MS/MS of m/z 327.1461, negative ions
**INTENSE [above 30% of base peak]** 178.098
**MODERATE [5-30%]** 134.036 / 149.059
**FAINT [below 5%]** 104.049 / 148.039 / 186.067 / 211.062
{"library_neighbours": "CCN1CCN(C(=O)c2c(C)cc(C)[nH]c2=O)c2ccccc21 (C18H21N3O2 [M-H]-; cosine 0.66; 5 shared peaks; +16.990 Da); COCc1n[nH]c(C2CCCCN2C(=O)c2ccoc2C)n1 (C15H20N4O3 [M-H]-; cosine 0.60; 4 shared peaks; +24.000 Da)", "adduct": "[M-H]-", "candidate_formulas": "C17H20N4O3 (-0.5 ppm), C13H24F3N2O2P (+1.9 ppm), C13H28O7S (-6.7 ppm), C15H17FN8 (-8.1 ppm), C9H25ClN8OS (-8.2 ppm); 43 CHNOPSFCl formulas within 10 ppm", "formula": "C17H20N4O3", "smiles": "CCC(CC)c1cc(NC(=O)c2cccc3c2oc(=O)n3C)[nH]n1", "name": "3-methyl-2-oxo-N-[3-(pentan-3-yl)-1H-pyrazol-5-yl]-2,3-dihydro-1,3-benzoxazole-7-carboxamide", "instrument": "Bruker timsTOF Pro 2", "collision_energy": "40 eV", "ccs": "198.5"}
